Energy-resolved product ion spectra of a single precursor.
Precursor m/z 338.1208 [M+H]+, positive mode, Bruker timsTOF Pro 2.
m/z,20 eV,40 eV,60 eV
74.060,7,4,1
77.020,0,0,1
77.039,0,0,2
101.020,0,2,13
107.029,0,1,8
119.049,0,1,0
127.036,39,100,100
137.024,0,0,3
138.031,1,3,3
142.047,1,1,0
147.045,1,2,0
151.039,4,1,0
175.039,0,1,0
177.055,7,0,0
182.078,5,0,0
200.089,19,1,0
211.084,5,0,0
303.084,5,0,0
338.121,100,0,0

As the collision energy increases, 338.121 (C17H18F2NO4+) gives way to 127.036 (C7H5F2+) as the dominant ion.
FRAGMENTS	200.089 C10H12F2NO+; 127.036 C7H5F2+
FORMULA	C17H17F2NO4
SMILES	OC(CNCc1ccc(F)c(F)c1)COc1ccc2c(c1)OCO2
NAME	1-(1,3-dioxaindan-5-yloxy)-3-{[(3,4-difluorophenyl)methyl]amino}propan-2-ol
